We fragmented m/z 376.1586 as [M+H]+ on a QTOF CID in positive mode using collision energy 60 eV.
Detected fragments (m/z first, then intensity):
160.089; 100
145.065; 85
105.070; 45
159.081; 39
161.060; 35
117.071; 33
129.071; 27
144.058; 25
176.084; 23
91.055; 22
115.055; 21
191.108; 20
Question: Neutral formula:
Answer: C20H25NO4S
Question: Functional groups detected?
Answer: methoxy, sulfonamide, benzene ring, pyrrolidine
Question: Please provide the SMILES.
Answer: COc1ccc(C2CCCN2S(=O)(=O)c2ccc(C)cc2C)cc1OC
